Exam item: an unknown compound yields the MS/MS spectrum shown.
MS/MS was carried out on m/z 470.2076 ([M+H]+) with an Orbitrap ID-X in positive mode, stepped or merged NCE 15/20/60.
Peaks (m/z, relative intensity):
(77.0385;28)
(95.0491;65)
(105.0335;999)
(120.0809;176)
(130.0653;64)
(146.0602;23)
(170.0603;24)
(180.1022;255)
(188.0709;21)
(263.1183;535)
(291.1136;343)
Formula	C28H27N3O4
Smiles	COC(=O)C(Cc1ccccc1)NC(=O)C(Cc1c[nH]c2ccccc12)NC(=O)c1ccccc1
